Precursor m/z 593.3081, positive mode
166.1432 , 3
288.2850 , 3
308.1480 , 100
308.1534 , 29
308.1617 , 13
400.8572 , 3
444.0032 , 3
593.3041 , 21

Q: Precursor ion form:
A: [2M+Na]+
Q: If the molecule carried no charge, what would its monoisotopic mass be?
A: 285.1590
Q: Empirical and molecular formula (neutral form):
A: C15H19N5O
Q: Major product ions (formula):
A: 308.1480 C15H19N5NaO+
Q: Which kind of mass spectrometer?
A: Bruker timsTOF Pro 2
Q: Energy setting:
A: 20/40/60 eV combined
Q: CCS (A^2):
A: 237.0
